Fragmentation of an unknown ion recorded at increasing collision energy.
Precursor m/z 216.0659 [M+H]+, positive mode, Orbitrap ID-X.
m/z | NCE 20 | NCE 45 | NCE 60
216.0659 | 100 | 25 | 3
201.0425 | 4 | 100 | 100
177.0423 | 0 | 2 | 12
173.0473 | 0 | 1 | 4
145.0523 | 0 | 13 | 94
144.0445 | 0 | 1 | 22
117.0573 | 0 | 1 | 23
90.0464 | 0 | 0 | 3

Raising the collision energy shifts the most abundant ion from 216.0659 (C12H10NO3+) to 201.0425 (C11H7NO3+).
Q: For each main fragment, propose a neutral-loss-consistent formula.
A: 201.0425 C11H7NO3+
Q: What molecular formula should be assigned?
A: C12H9NO3
Q: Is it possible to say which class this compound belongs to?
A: Organoheterocyclic compounds > Quinolines and derivatives > Furanoquinolines
Q: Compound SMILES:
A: o1ccc2c(OC)c3cccc(O)c3nc12
Q: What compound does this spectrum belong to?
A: Robustine
Q: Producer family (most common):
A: Rutaceae
